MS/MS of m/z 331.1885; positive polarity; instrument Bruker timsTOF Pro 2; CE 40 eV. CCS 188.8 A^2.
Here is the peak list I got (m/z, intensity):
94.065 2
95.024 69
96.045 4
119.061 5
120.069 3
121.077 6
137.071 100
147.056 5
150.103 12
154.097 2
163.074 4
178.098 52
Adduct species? [M+H]+. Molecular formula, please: C16H22N6O2. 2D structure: CCCn1cc(C(=O)NC2CC(=O)N(C)C2c2ccnn2C)cn1.
